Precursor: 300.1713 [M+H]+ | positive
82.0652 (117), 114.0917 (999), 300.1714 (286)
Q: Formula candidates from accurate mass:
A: C17H21N3O2 (+2.2 ppm), C14H25ClF3N (+4.2 ppm), C12H22ClN7 (+5.0 ppm), C13H27ClFNO3 (-7.8 ppm), C11H26ClN3O4 (+9.5 ppm); 22 CHNOPSFCl formulas within 10 ppm
Q: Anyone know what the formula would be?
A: C17H21N3O2
Q: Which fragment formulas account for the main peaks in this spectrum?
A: 114.0917 C6H12NO+; 82.0652 C5H8N+
Q: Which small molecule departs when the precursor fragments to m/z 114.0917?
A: C11H10N2O
Q: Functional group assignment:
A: amide; methoxy; tertiary amine; nitrile; benzene ring; pyrrolidine
Q: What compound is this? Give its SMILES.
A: COC1CC(C(=O)NC2(c3cccc(C#N)c3)CC2)N(C)C1
Q: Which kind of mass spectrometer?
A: Bruker timsTOF Pro 2
Q: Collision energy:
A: 20 eV
Q: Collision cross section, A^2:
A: 174.3
